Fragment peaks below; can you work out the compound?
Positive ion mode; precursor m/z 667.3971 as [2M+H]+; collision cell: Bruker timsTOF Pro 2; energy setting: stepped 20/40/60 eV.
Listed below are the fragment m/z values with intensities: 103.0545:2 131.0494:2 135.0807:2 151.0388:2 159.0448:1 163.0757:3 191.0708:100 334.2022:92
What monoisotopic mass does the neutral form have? 333.1940. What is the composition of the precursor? C38H55N2O8+. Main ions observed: 334.2022 C19H28NO4+; 191.0708 C11H11O3+. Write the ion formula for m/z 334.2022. C19H28NO4+. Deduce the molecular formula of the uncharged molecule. C19H27NO4. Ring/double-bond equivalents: 7. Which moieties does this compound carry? amide, methoxy, benzene ring. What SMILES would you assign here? C=CCOc1ccc(C(=O)N2CCCC(COC)CC2)cc1OC.
